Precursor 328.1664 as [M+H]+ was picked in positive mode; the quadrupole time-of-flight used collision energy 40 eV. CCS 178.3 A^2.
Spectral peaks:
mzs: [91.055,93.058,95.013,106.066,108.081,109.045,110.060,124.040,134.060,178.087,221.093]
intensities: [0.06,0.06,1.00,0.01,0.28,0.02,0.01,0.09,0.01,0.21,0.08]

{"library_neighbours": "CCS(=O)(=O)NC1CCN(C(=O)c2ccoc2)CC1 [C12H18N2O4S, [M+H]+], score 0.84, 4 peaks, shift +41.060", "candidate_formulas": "C12H27Cl2N5O (-0.4 ppm), C10H23ClFN7O2 (+1.7 ppm), C18H21N3O3 (+2.5 ppm), C16H18FN7 (-5.0 ppm); 36 CHNOPSFCl formulas within 10 ppm", "formula": "C18H21N3O3", "smiles": "N(C(=O)Nc1cccc(C)c1)C1CCN(C(=O)c2ccco2)CC1"}
